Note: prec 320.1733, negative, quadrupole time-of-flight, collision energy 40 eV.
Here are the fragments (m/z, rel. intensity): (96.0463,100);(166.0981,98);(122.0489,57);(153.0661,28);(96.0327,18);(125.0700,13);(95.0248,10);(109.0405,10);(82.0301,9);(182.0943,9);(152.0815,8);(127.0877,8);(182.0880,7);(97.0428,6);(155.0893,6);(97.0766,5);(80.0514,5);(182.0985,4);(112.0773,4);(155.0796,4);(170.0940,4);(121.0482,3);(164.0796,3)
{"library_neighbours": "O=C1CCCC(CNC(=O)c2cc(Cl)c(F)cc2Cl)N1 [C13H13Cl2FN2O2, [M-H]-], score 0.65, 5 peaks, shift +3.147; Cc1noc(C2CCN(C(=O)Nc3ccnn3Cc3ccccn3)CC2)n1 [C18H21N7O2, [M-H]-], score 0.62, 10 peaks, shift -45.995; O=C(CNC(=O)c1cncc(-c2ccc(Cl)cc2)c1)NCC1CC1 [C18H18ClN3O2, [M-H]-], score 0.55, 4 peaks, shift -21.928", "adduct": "[M-H]-", "formula": "C15H23N5O3", "precursor_ion": "C15H22N5O3-", "fragments": "109.0405 C5H5N2O-; 97.0428 C4H5N2O-; 96.0463 C5H6NO-; 95.0248 C4H3N2O-; 82.0301 C4H4NO-", "smiles": "Cc1noc(C2CCN(C(=O)NC3CCC(=O)N(C)C3)CC2)n1"}
